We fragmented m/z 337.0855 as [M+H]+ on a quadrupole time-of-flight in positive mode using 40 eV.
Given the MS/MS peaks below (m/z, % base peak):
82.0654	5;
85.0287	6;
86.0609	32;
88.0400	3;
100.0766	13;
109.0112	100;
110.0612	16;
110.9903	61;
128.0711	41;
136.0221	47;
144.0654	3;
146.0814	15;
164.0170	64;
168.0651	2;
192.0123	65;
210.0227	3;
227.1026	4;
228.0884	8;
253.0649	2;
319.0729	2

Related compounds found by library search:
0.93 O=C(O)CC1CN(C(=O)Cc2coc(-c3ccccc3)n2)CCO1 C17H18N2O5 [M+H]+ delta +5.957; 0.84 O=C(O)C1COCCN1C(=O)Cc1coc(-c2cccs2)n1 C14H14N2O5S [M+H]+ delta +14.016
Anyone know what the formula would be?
C15H16N2O5S
Candidate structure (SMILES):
O=C(O)CC1CN(C(=O)Cc2coc(-c3cccs3)n2)CCO1
